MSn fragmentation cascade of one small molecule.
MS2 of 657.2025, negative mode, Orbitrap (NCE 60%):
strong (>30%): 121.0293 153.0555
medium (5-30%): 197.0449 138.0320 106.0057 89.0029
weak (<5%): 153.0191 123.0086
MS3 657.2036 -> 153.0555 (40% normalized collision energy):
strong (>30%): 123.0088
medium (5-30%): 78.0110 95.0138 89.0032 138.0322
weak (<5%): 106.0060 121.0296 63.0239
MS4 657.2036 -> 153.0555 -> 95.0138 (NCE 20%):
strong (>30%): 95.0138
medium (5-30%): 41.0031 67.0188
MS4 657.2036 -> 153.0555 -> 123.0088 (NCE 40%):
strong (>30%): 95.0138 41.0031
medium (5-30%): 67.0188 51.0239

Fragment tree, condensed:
C29H37O17- -(C21H28O14)-> C8H9O3- -(C3H6O)-> C5H3O2-
C29H37O17- -(C21H28O14)-> C8H9O3- -(C2H6)-> C6H3O3-
- Ion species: [M-H]-
- Neutral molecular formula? C29H38O17
- Compound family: Phenylpropanoids and polyketides > Tannins > Hydrolyzable tannins
- Annotated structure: COc1cc(C(=O)OCC2(O)COC(OCC3OC(Oc4c(OC)cc(CO)cc4OC)C(O)C(O)C3O)C2O)cc(OC)c1O
